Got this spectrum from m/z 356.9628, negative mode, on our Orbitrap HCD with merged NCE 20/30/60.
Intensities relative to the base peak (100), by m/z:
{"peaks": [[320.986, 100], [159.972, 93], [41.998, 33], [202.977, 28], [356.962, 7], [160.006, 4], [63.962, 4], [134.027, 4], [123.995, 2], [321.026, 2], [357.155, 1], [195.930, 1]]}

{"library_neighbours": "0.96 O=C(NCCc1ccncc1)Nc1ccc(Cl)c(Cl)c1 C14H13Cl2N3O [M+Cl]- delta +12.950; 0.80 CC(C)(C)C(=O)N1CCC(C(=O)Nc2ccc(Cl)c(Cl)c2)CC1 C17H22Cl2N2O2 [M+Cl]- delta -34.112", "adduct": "[M+Cl]-", "neutral_mass": "321.9946", "formula": "C11H12Cl2N2O3S", "fragments": "320.986 C11H11Cl2N2O3S-; 202.977 C7H5Cl2N2O-; 160.006 C5H6NO3S-; 159.972 C6H4Cl2N-; 41.998 CNO-", "smiles": "O=C(Nc1ccc(Cl)c(Cl)c1)NC1CCS(=O)(=O)C1"}
